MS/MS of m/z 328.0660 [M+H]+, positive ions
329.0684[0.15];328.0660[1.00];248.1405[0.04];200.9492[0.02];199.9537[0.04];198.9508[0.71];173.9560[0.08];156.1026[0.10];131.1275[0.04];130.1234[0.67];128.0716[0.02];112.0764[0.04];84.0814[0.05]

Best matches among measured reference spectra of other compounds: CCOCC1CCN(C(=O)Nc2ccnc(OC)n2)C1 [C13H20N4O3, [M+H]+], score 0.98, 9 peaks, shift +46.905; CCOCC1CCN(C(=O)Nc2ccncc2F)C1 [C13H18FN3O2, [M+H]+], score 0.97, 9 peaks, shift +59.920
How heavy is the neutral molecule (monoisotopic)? 327.0582
State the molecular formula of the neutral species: C13H18BrN3O2
Label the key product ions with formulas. 248.1405 C13H18N3O2+; 198.9508 C6H4BrN2O+; 156.1026 C8H14NO2+; 130.1234 C7H16NO+; 112.0764 C6H10NO+; 84.0814 C5H10N+
Enter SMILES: CCOCC1CCN(C(=O)Nc2ccncc2Br)C1
Instrument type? Bruker timsTOF Pro 2
Collision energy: 20 eV
CCS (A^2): 170.2
